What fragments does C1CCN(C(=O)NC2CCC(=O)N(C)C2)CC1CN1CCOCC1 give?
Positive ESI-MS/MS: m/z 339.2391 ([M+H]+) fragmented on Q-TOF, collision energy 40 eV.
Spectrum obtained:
s (above 30% of base peak): 100.0764 [C5H10NO+], 211.1447 [C11H19N2O2+] | m (5-30%): 98.0972 [C6H12N+], 124.0768 [C7H10NO+], 155.0822 [C7H11N2O2+], 185.1660 [C10H21N2O+], 339.2404 [C17H31N4O3+] | w (below 5%): 96.0812 [C6H10N+], 111.0554 [C5H7N2O+], 112.0762 [C6H10NO+], 126.0556 [C6H8NO2+], 126.0920 [C7H12NO+], 252.1712 [C13H22N3O2+], 308.1971 [C16H26N3O3+]
